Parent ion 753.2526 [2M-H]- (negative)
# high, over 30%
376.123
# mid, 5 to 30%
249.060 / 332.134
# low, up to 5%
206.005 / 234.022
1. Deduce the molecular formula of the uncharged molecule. C19H23NO5S
2. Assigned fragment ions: 376.123 C19H22NO5S-; 249.060 C13H13O3S-; 234.022 C11H8NO3S-
3. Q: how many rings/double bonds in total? 9
4. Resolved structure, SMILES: CCCOc1ccc(S(=O)(=O)N2CCC(C(=O)O)CC2)c2ccccc12
5. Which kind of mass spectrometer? Bruker timsTOF Pro 2
6. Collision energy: stepped 20/40/60 eV
7. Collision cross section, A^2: 255.0
